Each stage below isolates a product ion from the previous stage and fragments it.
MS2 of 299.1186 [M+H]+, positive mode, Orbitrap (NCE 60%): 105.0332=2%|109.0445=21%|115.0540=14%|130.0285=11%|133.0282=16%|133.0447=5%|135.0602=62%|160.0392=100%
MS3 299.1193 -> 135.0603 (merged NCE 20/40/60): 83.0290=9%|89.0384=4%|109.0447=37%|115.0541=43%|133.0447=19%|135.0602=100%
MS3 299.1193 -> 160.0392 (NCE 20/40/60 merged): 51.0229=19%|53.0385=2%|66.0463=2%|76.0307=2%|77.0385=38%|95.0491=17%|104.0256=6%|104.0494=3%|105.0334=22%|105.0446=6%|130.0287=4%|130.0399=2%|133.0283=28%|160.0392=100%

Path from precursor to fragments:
C17H16FN2O2+ -(C8H8N2O2)-> C9H8F+
C17H16FN2O2+ -(C8H10FN)-> C9H6NO2+
- Which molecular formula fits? C17H15FN2O2
- Report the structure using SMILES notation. c1ccc2c(c1)C(=O)N(CC(N)Cc1cccc(F)c1)C2=O
